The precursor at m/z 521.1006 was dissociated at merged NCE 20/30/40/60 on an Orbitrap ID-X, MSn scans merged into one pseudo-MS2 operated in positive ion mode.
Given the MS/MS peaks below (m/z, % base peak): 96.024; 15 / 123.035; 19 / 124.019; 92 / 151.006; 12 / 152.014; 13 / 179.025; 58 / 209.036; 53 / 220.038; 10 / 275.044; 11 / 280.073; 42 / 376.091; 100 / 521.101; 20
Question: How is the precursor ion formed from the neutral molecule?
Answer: [M+H]+
Question: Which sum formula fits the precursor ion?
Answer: C21H19ClF5N4O4+
Question: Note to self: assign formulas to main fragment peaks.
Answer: 376.091 C15H14F4N3O4+, 220.038 C9H6F4NO+
Question: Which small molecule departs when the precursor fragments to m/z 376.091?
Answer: C6H5ClFN
Question: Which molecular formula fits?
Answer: C21H18ClF5N4O4
Question: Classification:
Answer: Anilides
Question: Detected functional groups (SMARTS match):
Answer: amide, alcohol, benzene ring, trifluoromethyl, aryl fluoride, aryl chloride
Question: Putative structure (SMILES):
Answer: CCn1c(CO)nn(-c2cc(OC(C)C(F)(F)F)c(C(=O)Nc3c(F)cccc3Cl)cc2F)c1=O
